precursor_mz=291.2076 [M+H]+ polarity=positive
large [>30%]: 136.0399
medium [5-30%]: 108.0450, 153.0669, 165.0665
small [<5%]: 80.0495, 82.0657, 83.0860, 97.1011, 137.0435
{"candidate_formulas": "C14H27FN2O3 (-0.9 ppm), C15H31O3P (-2.6 ppm), C17H26N2O2 (+3.1 ppm), C10H23FN8O (+8.4 ppm); 9 CHNOPSFCl formulas within 10 ppm", "formula": "C17H26N2O2", "fragments": "165.0665 C8H9N2O2+; 153.0669 C7H9N2O2+; 136.0399 C7H6NO2+; 108.0450 C6H6NO+; 83.0860 C6H11+", "smiles": "CC(C)CC1CCCCCN1C(=O)c1cc(C2CC2)no1", "instrument": "Bruker timsTOF Pro 2", "collision_energy": "40 eV"}
